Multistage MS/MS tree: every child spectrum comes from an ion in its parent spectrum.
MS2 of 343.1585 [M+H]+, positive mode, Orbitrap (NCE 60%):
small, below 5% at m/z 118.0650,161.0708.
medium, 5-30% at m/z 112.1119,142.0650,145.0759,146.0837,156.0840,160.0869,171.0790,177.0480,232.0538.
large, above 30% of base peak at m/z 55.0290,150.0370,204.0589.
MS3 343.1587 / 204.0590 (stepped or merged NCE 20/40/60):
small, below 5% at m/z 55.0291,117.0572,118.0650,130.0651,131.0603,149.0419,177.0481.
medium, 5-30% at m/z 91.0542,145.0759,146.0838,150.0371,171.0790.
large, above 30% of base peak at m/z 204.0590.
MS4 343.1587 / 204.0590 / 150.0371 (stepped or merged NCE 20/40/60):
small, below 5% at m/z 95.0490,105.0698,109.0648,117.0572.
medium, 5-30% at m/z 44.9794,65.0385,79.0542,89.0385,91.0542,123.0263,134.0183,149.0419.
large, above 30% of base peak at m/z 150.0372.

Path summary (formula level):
C18H23N4OS+, minus C8H13NO gives C10H10N3S+, minus C2H2N2 gives C8H8NS+
Based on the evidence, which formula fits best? C18H22N4OS. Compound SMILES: Cc1ccc(-n2cnnc2SCC(=O)N2CCC(C3CC3)C2)cc1.
